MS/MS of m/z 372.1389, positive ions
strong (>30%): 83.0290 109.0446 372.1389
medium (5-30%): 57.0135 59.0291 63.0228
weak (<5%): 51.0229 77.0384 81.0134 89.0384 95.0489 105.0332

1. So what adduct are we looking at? [M+H]+
2. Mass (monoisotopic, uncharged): 371.1322
3. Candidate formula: C24H18FNO2
4. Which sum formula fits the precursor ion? C24H19FNO2+
5. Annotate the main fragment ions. 109.0446 C7H6F+, 105.0332 C7H5O+, 89.0384 C7H5+
6. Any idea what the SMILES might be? Cc1ccc2c(c1)c(=O)c(C(=O)c1ccccc1)cn2Cc1ccccc1F
7. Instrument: Orbitrap ID-X, MSn scans merged into one pseudo-MS2
8. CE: stepped or merged NCE 20/40/45/60
